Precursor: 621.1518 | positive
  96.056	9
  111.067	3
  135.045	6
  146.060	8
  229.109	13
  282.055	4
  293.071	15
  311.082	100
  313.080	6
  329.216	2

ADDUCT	[2M+H]+
FORMULA	C12H14N4O4S
FRAGMENTS	96.056 C4H6N3+
SMILES	Cc1cc(S(=O)(=O)NCc2nncn2C)ccc1C(=O)O
INSTRUMENT	Bruker timsTOF Pro 2
COLLISION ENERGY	20/40/60 eV combined
CCS	235.5
